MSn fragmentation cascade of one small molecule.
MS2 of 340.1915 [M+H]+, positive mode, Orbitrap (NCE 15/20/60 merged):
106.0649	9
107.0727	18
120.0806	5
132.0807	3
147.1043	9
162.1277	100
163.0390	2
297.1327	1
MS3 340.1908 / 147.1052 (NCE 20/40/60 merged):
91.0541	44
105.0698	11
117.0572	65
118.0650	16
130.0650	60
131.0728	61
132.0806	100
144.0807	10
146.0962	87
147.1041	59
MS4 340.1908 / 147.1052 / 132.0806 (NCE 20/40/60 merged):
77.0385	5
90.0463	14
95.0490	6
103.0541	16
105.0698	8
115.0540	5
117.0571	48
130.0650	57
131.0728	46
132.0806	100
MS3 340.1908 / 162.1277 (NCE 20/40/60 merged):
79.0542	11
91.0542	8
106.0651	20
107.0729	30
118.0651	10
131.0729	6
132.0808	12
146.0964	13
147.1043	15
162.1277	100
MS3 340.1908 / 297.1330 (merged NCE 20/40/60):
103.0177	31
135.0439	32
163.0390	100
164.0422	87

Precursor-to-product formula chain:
C21H26NO3+, minus C11H13O3 gives C10H13N+, minus CH3 gives C9H10N+
C21H26NO3+, minus C10H10O3 gives C11H16N+
formula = C21H25NO3
smiles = COC(=O)c1ccc(C(=O)CC(Nc2ccc(C)cc2)C(C)C)cc1
